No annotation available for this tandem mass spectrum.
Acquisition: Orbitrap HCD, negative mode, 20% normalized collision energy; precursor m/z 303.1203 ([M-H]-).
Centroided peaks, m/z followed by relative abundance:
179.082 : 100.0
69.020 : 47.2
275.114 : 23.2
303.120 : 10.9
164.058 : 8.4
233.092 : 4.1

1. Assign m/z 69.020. CHN4-
2. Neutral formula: C13H16N6O3
3. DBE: 9
4. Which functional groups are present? amide; methoxy; benzene ring
5. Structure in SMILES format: COc1ccc(NC(C)=O)cc1NC(=O)CCn1cnnn1
